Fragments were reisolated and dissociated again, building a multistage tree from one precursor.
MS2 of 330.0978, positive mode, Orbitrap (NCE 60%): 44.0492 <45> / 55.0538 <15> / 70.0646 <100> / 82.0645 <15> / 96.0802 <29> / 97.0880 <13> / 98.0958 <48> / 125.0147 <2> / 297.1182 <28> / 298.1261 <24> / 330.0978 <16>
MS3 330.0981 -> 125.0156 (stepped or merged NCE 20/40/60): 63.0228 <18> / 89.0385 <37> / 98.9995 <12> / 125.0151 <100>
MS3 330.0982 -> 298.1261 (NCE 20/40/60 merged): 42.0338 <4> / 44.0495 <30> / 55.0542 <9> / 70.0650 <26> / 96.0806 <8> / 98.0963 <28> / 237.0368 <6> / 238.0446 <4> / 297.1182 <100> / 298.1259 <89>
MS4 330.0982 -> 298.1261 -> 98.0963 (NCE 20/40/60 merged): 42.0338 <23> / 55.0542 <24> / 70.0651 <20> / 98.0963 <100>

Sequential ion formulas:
C18H20NOS2+ -(S)-> C18H20NOS+ -(C12H8OS)-> C6H12N+
Q: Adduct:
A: [M+H]+
Q: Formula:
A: C18H19NOS2
Q: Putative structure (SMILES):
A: CN1CCC(c2ccc3c(c2)CSc2sccc2C3=O)CC1
